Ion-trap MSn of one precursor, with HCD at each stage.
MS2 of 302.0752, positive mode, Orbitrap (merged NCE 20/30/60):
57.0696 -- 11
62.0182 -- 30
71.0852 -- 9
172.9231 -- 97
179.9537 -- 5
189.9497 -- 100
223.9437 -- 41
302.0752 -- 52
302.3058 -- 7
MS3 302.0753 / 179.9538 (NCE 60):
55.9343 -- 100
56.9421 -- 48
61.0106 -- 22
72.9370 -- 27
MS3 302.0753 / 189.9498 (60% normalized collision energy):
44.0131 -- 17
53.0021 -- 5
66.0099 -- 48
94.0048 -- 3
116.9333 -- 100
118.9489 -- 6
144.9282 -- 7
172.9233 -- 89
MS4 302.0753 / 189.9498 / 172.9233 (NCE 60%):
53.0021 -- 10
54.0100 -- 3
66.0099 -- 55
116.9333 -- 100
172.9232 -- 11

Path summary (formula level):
C13H21BrNO2+, minus C8H16 gives C5H5BrNO2+, minus H3N gives C5H2BrO2+
ADDUCT	[M+H]+
FORMULA	C13H20BrNO2
SMILES	CC(C)CCCC(C)NC(=O)c1ccc(Br)o1
